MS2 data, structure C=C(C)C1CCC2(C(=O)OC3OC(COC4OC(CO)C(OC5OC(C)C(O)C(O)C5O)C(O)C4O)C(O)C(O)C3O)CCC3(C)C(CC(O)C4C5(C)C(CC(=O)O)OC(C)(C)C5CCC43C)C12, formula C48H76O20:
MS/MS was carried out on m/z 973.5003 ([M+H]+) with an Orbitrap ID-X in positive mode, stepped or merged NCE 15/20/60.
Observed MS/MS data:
85.0281	6	C4H5O2+
93.0696	6
95.0851	8
105.0696	6
107.0852	9
119.0851	12
121.1007	7
133.1007	9
135.1165	6
145.1010	6
147.1163	6
187.1479	11
379.2994	7
381.2786	11
425.3052	43
427.2845	8
439.3208	26	C29H43O3+
467.3155	11	C30H43O4+
485.3257	100	C30H45O5+
647.3787	10	C36H55O10+
